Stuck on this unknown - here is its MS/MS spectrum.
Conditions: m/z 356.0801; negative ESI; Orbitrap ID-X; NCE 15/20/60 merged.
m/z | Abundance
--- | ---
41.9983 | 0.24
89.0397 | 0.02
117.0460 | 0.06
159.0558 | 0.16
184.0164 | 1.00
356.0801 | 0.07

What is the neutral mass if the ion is [M-H]-? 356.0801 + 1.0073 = 357.0874 Da.
Elemental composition C18H16ClN3O3 (-1.8 ppm, RDBE 12), picked from 49 formulas within 5 ppm.
Main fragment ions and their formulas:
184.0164 C8H7ClNO2-, loss of C10H8N2O
159.0558 C9H7N2O-, loss of C9H8ClNO2
117.0460 C7H5N2-, loss of C11H10ClNO3
41.9983 CNO-, loss of C17H15ClN2O2; cyanate
Answer: C18H16ClN3O3, COc1cc(Cl)cc(C(=O)NCCc2nnc(-c3ccccc3)o2)c1
